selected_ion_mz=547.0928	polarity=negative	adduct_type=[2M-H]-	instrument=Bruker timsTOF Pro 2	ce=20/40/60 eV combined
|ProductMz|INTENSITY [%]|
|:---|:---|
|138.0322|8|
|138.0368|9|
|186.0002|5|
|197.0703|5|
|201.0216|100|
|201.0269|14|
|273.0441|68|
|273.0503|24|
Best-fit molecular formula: C11H14O6S. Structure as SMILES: O=S(=O)(CCC(=O)O)c1ccc(OC)c(OC)c1.
